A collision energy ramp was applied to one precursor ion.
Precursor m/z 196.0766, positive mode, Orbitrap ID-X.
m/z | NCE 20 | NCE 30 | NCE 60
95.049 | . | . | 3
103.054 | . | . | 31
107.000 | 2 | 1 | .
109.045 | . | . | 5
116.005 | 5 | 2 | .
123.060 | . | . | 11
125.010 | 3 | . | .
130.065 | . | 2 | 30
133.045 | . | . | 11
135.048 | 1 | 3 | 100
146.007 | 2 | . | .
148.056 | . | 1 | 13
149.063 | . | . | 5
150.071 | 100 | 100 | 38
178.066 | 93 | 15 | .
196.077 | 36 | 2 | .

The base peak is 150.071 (C9H9FN+) when the collision energy is low and 135.048 (C8H6FN+) when it is high.
Give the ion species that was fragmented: [M+H]+. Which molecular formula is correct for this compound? C10H10FNO2. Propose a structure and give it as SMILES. O=C(O)C1CNc2ccc(F)cc2C1.
